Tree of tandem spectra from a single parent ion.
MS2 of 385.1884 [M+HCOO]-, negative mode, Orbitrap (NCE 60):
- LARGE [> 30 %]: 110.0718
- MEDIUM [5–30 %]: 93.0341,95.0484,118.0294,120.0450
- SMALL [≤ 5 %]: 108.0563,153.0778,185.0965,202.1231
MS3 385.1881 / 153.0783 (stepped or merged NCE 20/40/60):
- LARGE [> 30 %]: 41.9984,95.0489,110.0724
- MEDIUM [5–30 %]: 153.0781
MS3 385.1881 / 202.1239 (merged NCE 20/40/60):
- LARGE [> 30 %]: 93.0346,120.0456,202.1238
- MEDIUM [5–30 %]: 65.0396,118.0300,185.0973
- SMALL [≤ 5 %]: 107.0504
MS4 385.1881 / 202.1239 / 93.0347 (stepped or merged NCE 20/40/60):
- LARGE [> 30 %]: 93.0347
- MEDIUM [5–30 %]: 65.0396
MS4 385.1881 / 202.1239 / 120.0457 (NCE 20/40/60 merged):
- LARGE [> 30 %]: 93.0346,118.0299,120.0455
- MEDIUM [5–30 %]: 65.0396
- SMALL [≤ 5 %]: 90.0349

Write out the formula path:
C20H25N4O4-, minus C14H16O3 gives C6H9N4O-
C20H25N4O4-, minus C7H9N3O3 gives C13H16NO-, minus C7H11N gives C6H5O-
C20H25N4O4-, minus C7H9N3O3 gives C13H16NO-, minus C6H10 gives C7H6NO-
Formula	C19H24N4O2
Smiles	Cc1cc(NC(=O)NC2CC3(CCCC3)Oc3ccccc32)n(C)n1
